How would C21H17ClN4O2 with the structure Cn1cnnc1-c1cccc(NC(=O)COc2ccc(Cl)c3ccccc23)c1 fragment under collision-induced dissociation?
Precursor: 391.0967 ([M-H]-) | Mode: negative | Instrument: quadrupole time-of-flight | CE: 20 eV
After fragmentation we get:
- Dominant (>30%): 391.098 [C21H16ClN4O2-] / 177.011 [C10H6ClO-] / 333.092 [C19H14ClN4-]
- Intermediate (5-30%): 174.068
- Minor (<5%): 217.005 [C12H6ClO2-]
